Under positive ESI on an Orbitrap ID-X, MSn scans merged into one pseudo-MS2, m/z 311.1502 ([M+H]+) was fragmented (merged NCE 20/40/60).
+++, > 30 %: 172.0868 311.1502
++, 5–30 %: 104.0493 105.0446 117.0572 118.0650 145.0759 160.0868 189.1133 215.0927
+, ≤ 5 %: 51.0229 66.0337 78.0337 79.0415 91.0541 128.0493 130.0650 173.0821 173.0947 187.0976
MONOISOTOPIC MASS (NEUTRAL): 310.1430. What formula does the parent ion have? C17H19N4O2+. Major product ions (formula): 215.0927 C11H11N4O+; 189.1133 C10H13N4+; 172.0868 C10H10N3+; 160.0868 C9H10N3+; 104.0493 C7H6N+. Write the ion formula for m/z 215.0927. C11H11N4O+. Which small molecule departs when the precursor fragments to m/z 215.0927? C6H8O. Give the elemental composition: C17H18N4O2. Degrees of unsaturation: 11. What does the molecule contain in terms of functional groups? amide; pyridine; furan; pyrazole. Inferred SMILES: Cc1cc(C(=O)NCc2cc(-c3ccncc3)nn2C)c(C)o1.
